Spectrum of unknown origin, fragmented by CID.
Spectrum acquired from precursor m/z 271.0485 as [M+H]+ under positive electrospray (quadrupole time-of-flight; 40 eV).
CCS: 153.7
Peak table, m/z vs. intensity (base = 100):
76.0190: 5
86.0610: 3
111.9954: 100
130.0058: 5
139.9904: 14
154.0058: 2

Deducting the [M+H]+ adduct from the precursor gives 271.0485 - 1.0073 = 270.0412 Da.
formula_candidates=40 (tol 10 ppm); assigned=C11H11ClN2O4; error=+1.8 ppm; rdbe=7
Given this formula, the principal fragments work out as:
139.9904 C6H3ClNO+, loss of C5H9NO3
111.9954 C5H3ClN+, loss of C6H9NO4
76.0190 C5H2N+, loss of C6H10ClNO4
Suggested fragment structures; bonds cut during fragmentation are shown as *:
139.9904 *C(=O)c1ccc(Cl)cn1
111.9954 *c1ccc(Cl)cn1
76.0190 *c1ccc(*)nc1
ID: O=C(O)C1CN(C(=O)c2ccc(Cl)cn2)CCO1  FORMULA: C11H11ClN2O4
